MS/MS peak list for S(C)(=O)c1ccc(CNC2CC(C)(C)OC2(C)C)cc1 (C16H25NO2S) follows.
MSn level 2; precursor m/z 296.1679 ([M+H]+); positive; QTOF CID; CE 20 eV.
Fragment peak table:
107.0504=5 | 153.0378=29 | 207.0710=2 | 222.0953=16 | 225.0817=2 | 240.1060=100 | 242.1033=8 | 296.1676=3
